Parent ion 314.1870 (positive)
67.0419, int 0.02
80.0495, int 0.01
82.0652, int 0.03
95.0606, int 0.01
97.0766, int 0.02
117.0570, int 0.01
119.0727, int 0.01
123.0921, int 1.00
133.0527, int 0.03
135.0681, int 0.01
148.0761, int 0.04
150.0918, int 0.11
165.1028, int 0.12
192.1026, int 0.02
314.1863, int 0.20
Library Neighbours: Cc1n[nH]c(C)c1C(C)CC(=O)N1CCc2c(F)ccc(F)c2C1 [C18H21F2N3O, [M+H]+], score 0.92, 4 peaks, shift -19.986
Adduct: [M+H]+
Formula: C18H23N3O2
Fragments: 165.1028 C9H13N2O+, 150.0918 C9H12NO+, 148.0761 C9H10NO+, 123.0921 C7H11N2+, 82.0652 C5H8N+
Groups: amide; methoxy; benzene ring; pyrazole
Smiles: COc1ccc2c(c1)CCN2C(=O)CC(C)c1c(C)n[nH]c1C
Instrument: Bruker timsTOF Pro 2
Collision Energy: 20/40/60 eV combined
Ccs: 183.1
